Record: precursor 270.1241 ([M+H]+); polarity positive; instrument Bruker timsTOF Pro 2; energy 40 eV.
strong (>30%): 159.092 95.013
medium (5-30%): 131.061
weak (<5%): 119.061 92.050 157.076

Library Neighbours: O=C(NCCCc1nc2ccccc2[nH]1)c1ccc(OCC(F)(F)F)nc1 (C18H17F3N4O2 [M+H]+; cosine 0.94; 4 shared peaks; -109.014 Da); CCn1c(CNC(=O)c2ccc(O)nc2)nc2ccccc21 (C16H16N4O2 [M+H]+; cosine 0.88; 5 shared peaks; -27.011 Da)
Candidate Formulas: C15H15N3O2 (+1.5 ppm), C7H19N5O4S (+3.9 ppm), C7H20ClN7S (-7.9 ppm), C8H20FN5S2 (+8.9 ppm); 19 CHNOPSFCl formulas within 10 ppm
Formula: C15H15N3O2
Fragments: 159.092 C10H11N2+, 131.061 C8H7N2+, 95.013 C5H3O2+
Smiles: O=C(NCCCc1nc2ccccc2[nH]1)c1ccoc1
